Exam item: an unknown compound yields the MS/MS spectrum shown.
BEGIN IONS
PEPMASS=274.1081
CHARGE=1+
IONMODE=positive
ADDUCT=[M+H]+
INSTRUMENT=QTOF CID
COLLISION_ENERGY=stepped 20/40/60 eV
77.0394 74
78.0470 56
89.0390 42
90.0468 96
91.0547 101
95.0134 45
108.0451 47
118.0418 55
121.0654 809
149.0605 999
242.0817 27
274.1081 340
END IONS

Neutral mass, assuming [M+H]+: 274.1081 - 1.0073 = 273.1008 Da.
Accurate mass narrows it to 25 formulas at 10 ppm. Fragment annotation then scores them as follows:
C8H15N7O2S +0.1 ppm, 100%
C15H15NO4 +2.6 ppm, 100%
C10H16ClN5O2 +5.8 ppm, 100%
Tie-break: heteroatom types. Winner C15H15NO4 (+2.6 ppm, RDBE 9); runner-up C8H15N7O2S needs more element kinds.
Given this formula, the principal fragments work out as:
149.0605 C9H9O2+, loss of C6H7NO2
121.0654 C8H9O+, loss of C7H7NO3
118.0418 C8H6O+, loss of C7H10NO3
108.0451 C6H6NO+, loss of C9H10O3
95.0134 C5H3O2+, loss of C10H13NO2
91.0547 C7H7+, loss of C8H9NO4; benzyl/tropylium
90.0468 C7H6+, loss of C8H10NO4
78.0470 C6H6+, loss of C9H10NO4
77.0394 C6H5+, loss of C9H11NO4; phenyl
Fragmentation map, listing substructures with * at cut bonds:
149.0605 *Cc1ccc(C(=O)OC)cc1
121.0654 *Cc1ccc(C(*)=O)cc1
118.0418 *Cc1ccc(C(*)=O)cc1
95.0134 *C(=O)c1ccco1
Match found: C15H15NO4 / COC(=O)c1ccc(CN(C)C(=O)c2ccco2)cc1
